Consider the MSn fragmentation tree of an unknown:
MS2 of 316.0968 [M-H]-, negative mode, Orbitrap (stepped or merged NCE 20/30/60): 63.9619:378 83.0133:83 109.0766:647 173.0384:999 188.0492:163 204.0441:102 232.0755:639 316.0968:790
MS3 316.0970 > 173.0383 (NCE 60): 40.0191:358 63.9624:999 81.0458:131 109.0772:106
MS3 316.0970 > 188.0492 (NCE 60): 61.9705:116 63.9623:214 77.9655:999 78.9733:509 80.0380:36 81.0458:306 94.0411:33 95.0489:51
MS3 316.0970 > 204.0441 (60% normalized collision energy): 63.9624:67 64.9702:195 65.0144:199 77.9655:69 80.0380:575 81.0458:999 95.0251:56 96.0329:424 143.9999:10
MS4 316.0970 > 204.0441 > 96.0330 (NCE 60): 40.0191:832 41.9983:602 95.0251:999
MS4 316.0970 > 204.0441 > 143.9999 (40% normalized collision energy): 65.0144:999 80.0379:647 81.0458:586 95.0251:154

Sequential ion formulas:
C12H18N3O5S- -(C6H9NO3)-> C6H9N2O2S-
C12H18N3O5S- -(C6H8O3)-> C6H10N3O2S-
C12H18N3O5S- -(C6H8O2)-> C6H10N3O3S- -(C2H6NO)-> C4H4N2O2S-
1. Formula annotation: C12H19N3O5S
2. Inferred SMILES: CCn1cc(S(=O)(=O)N2CCOC(CC(=O)O)C2)nc1C
